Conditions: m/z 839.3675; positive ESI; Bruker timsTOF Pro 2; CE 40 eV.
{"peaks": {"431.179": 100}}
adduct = [2M+Na]+
formula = C19H23F3N6O
precursor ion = C38H46F6N12NaO2+
